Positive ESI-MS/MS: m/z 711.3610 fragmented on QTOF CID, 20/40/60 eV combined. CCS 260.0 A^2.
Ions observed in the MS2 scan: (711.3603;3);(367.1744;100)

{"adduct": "[2M+Na]+", "neutral_mass": "344.1848", "formula": "C18H24N4O3"}
